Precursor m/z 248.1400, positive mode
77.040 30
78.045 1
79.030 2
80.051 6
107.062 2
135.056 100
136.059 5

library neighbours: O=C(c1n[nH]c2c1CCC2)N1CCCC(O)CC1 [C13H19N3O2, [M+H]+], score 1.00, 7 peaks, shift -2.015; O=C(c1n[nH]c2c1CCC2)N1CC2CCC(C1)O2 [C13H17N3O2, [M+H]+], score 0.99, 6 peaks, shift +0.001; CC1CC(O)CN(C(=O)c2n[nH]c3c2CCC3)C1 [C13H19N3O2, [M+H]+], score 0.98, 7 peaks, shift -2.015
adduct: [M+H]+
formula: C13H17N3O2
fragments: 135.056 C7H7N2O+, 80.051 C5H6N+, 77.040 C6H5+
name: 4-{1H,4H,5H,6H-cyclopenta[c]pyrazole-3-carbonyl}-7-oxa-4-azaspiro[2.5]octane
smiles: O=C(c1n[nH]c2c1CCC2)N1CCOCC12CC2
instrument: Bruker timsTOF Pro 2
collision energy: 60 eV
ccs: 154.9
